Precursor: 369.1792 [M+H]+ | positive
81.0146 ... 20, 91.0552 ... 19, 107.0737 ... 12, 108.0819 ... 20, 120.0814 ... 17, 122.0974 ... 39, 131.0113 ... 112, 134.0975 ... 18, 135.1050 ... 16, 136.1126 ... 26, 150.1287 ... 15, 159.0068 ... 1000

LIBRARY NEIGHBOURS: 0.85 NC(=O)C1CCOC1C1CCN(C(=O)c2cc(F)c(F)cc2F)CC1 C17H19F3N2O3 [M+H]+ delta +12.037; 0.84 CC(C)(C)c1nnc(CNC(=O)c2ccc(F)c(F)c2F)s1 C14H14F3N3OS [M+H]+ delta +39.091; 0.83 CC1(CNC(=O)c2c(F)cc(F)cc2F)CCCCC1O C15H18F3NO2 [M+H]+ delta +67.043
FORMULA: C19H23F3N2O2
PRECURSOR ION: C19H24F3N2O2+
FRAGMENTS: 159.0068 C7H2F3O+; 131.0113 C6H2F3+
RDBE: 8
SMILES: CCN1CC2(CCN(C(=O)c3ccc(F)c(F)c3F)CC2)C2COCC21
INSTRUMENT: Bruker timsTOF Pro 2
COLLISION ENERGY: 60 eV
CCS: 185.7
